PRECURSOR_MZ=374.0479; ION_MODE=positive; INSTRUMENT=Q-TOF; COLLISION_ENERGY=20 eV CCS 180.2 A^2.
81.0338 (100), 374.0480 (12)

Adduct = [M+H]+
Candidate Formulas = C16H12ClN5O2S (+1.6 ppm), C9H12ClF3N7O2P (-6.6 ppm), C10H12Cl2F3N7O (-7.0 ppm), C10H17ClN3O8P (-9.5 ppm); 162 CHNOPSFCl formulas within 10 ppm
Formula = C16H12ClN5O2S
Precursor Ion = C16H13ClN5O2S+
Name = 5-(2-chlorophenyl)-3-[({4-[(furan-2-yl)methyl]-4H-1,2,4-triazol-3-yl}sulfanyl)methyl]-1,2,4-oxadiazole
Smiles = Clc1ccccc1-c1nc(CSc2nncn2Cc2ccco2)no1
